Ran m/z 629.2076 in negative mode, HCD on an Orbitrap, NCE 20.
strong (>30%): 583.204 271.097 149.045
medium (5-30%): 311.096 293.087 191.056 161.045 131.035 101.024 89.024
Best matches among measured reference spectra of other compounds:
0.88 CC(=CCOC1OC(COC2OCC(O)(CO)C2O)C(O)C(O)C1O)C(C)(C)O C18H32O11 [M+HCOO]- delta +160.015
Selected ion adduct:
[M+HCOO]-
Formulas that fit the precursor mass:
C22H30F2N10O5S (+0.8 ppm), C27H36O14 (-1.9 ppm), C23H40N2O11S2 (+3.5 ppm), C29H39Cl2F5S (+4.2 ppm); 334 CHNOPSFCl formulas within 5 ppm
What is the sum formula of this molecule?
C27H36O14
Elemental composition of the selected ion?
C28H37O16-
Exercise: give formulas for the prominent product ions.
583.204 C27H35O14-, 293.087 C11H17O9-, 271.097 C16H15O4-, 149.045 C5H9O5-, 89.024 C3H5O3-
Structure, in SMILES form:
COc1c2c(cc3oc(C)cc(=O)c13)OC(C(C)(C)OC1OC(COC3OCC(O)(CO)C3O)C(O)C(O)C1O)C2
